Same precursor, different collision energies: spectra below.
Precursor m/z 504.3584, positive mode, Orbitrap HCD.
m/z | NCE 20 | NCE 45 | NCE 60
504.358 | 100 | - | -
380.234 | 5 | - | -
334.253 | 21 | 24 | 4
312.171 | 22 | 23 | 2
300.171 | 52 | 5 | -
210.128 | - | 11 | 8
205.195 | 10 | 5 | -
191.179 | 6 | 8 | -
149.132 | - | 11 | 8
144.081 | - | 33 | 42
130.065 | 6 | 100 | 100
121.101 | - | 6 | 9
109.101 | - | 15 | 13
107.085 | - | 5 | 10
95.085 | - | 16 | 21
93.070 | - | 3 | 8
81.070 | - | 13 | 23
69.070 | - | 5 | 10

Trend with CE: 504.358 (C32H46N3O2+) dominant early, 130.065 (C9H8N+) dominant late.
Which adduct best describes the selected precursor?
[M+H]+
Give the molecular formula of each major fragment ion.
334.253 C24H32N+, 312.171 C18H22N3O2+, 300.171 C17H22N3O2+, 210.128 C15H16N+, 205.195 C15H25+, 149.132 C11H17+, 144.081 C10H10N+, 130.065 C9H8N+
Anyone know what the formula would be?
C32H45N3O2
SMILES:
CC(C)CC1NC(=O)C2CC34CC5C6(C)CCCC(C)(C)C6CCC5(C)N(c5ccccc53)C4N2C1=O
